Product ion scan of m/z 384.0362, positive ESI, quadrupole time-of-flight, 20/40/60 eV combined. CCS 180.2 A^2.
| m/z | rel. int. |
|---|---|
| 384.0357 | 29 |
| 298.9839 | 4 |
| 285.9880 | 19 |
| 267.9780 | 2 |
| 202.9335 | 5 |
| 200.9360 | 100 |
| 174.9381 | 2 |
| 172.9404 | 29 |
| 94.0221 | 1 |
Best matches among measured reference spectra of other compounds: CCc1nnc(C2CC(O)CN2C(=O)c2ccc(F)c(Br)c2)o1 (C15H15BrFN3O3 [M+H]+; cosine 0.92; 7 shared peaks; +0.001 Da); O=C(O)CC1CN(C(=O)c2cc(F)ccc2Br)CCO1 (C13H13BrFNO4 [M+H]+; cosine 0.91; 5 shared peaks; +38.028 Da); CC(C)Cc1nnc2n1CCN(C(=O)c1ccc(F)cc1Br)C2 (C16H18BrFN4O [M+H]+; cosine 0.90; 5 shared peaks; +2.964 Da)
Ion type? [M+H]+
Neutral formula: C15H15BrFN3O3
Annotate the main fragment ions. 285.9880 C11H10BrFNO2+, 200.9360 C7H3BrFO+, 172.9404 C6H3BrF+
Structure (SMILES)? CCc1nnc(C2CC(O)CN2C(=O)c2cc(F)cc(Br)c2)o1
